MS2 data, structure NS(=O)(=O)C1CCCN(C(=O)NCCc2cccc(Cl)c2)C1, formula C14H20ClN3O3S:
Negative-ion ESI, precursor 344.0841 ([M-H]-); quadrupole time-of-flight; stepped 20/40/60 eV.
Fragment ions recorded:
major (over 30%): 163.0547 [C5H11N2O2S-]
moderate (5 to 30%): 78.9733 [HNO2S-] 79.9814 [H2NO2S-]
minor (up to 5%): 344.0846 [C14H19ClN3O3S-]
Collision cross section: 179.2
